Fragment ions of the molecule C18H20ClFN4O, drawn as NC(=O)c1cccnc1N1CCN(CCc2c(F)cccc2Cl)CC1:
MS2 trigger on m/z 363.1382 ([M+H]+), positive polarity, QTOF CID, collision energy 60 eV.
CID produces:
| m/z | rel. int. | ion |
|---|---|---|
| 101.040 | 41 |  |
| 102.047 | 23 |  |
| 119.061 | 31 |  |
| 121.045 | 44 | C8H6F+ |
| 137.016 | 41 |  |
| 147.056 | 92 | C8H7N2O+ |
| 157.022 | 100 | C8H7ClF+ |
| 161.072 | 23 | C9H9N2O+ |
Collision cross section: 178.9
